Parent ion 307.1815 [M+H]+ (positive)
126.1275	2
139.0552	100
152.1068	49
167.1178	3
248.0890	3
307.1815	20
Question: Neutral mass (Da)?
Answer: 306.1744
Question: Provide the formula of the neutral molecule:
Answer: C17H23FN2O2
Question: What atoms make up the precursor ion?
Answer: C17H24FN2O2+
Question: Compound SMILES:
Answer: COc1ccc(F)cc1CNC(=O)N1CCC2(CCC2)CC1
Question: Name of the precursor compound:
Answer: N-[(5-fluoro-2-methoxyphenyl)methyl]-7-azaspiro[3.5]nonane-7-carboxamide
Question: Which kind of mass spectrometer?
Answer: Orbitrap ID-X
Question: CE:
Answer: 20% (normalized)
